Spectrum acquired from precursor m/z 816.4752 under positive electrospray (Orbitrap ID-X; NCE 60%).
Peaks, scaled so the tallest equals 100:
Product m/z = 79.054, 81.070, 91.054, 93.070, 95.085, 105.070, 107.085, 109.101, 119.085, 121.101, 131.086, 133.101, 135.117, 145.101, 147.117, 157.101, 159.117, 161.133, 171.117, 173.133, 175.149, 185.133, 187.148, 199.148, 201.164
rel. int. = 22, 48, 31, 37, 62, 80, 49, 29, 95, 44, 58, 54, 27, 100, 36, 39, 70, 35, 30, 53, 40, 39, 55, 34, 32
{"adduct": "[M+NH4]+", "precursor_ion": "C41H70NO15+", "formula": "C41H66O15", "class": "Prenol lipids / Terpene glycosides", "smiles": "CC1(CO)CCC2(C(=O)OC3OC(CO)C(O)C(O)C3O)CCC3(C)C(=CCC4C5(C)CC(O)C(OC6OCC(O)C(O)C6O)C(C)(CO)C5CCC43C)C2C1"}
